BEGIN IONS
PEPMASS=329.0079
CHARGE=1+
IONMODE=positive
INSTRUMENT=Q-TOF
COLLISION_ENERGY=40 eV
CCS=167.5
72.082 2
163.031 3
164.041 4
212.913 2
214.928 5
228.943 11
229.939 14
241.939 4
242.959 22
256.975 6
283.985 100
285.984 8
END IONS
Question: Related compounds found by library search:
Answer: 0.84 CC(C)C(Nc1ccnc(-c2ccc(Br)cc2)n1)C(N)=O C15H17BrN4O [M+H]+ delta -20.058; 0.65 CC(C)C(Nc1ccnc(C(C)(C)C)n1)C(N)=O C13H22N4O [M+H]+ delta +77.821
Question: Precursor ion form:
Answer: [M+H]+
Question: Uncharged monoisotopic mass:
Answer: 327.9993
Question: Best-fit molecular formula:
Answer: C11H13BrN4OS
Question: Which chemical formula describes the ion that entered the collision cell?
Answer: C11H14BrN4OS+
Question: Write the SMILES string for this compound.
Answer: CC(C)C(Nc1ncnc2cc(Br)sc12)C(N)=O
